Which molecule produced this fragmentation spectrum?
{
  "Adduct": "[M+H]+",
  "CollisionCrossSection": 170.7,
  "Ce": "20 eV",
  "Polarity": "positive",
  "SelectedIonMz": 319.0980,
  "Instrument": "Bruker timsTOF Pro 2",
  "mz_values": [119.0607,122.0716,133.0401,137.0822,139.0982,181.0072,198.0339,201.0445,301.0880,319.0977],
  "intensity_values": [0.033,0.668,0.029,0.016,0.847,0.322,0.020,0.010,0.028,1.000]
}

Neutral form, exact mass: 318.0899. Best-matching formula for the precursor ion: C13H15N6O2S+. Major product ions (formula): 181.0072 C7H5N2O2S+; 139.0982 C6H11N4+; 122.0716 C6H8N3+; 119.0607 C7H7N2+. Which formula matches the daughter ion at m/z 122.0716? C6H8N3+. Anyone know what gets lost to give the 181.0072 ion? C6H10N4. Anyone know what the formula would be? C13H14N6O2S. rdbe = 10. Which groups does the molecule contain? sulfonamide; pyridine. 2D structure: O=S(=O)(NC1CCCn2ncnc21)c1c[nH]c2ncccc12.
